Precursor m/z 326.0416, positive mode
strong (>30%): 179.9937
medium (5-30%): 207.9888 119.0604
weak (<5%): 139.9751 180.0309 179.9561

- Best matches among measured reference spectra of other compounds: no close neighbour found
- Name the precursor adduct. [M+H]+
- Based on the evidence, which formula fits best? C16H11N3OS2
- Tentative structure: c1ccc(-c2noc(Cc3nc(-c4cccs4)cs3)n2)cc1
- Which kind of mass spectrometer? Orbitrap ID-X
- CE: 30% (normalized)
